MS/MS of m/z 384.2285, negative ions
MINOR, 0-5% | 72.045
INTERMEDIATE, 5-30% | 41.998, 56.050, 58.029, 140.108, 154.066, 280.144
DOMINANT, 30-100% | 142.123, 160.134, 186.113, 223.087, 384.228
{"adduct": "[M-H]-", "neutral_mass": "385.2365", "formula": "C22H31N3O3", "diagnostic_ions": "41.998 = cyanate", "groups": "alcohol; urea; benzene ring; pyridine", "smiles": "CC(NC(=O)NC(CO)CC(O)C(C)(C)C)c1ccc(-c2ccncc2)cc1", "instrument": "Orbitrap ID-X", "collision_energy": "stepped or merged NCE 20/30/60"}
